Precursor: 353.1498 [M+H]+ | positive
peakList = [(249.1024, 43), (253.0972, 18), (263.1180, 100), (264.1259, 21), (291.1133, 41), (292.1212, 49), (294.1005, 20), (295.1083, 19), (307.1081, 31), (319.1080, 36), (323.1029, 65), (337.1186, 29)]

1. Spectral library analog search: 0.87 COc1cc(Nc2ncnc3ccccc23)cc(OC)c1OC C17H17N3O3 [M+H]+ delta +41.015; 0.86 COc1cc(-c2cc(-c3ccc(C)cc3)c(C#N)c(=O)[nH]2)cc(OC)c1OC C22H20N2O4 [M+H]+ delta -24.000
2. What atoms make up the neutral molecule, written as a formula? C20H20N2O4
3. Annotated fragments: 337.1186 C19H17N2O4+; 323.1029 C18H15N2O4+; 319.1080 C19H15N2O3+; 307.1081 C18H15N2O3+; 292.1212 C18H16N2O2+; 291.1133 C18H15N2O2+; 264.1259 C17H16N2O+; 263.1180 C17H15N2O+
4. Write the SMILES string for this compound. c1ccc(-c2cnc(N)c(-c3cc(OC)c(OC)c(OC)c3)c2)cc1O
5. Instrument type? Orbitrap ID-X
6. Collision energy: 60% (normalized)
